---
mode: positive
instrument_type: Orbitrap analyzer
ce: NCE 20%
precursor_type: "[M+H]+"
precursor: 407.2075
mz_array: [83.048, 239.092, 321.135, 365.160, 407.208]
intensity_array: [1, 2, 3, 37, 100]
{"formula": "C23H26N4O3", "fragments": "365.160 C20H21N4O3+", "class": "Organoheterocyclic compounds / Piperidines", "smiles": "CC(C)n1c(-c2cccc(C(=O)N3CCC4(CC3)OCCO4)c2)nc2cccnc21"}
